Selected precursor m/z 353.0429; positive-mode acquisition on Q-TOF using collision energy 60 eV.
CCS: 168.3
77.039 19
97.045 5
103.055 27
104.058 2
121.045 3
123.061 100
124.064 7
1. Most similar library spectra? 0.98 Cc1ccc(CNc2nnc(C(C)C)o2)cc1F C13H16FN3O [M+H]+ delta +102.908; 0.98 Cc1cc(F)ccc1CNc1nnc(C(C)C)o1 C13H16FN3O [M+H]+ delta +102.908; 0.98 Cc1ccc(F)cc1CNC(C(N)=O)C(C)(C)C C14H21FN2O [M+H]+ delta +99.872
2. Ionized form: [M+H]+
3. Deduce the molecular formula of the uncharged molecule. C15H13FN2O3S2
4. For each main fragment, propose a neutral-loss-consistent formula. 123.061 C8H8F+, 103.055 C8H7+, 97.045 C6H6F+, 77.039 C6H5+
5. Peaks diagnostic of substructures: 77.039 = phenyl
6. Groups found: sulfone; benzene ring; thiophene; aryl fluoride
7. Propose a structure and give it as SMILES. Cc1cc(F)ccc1CS(=O)(=O)Cc1noc(-c2ccsc2)n1
